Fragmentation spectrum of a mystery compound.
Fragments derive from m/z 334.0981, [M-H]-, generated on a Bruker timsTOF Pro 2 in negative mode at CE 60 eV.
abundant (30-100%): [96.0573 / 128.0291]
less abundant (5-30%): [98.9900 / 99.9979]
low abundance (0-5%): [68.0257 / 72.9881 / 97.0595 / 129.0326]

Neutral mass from [M-H]-: 334.0981 + 1.0073 = 335.1054 Da.
formula_candidates=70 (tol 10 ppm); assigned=C14H17N5O3S; error=+0.5 ppm; rdbe=9
Breaking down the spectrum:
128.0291 C4H6N3S-, loss of C10H10N2O3
99.9979 C2H2N3S-, loss of C12H14N2O3
96.0573 C4H6N3-, loss of C10H10N2O3S
Identified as 3-[(4-ethyl-4H-1,2,4-triazol-3-yl)sulfanyl]-N-(2-methyl-3-nitrophenyl)propanamide (C14H17N5O3S); SMILES: CCn1cnnc1SCCC(=O)Nc1cccc([N+](=O)[O-])c1C
